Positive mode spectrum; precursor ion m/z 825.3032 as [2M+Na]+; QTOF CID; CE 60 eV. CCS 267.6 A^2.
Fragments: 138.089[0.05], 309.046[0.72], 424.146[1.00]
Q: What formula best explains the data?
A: C18H22F3N3O4
Q: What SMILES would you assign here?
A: CCN(C(=O)NC1CCN(c2cccc(OC(F)(F)F)c2)C1=O)C1CCOC1
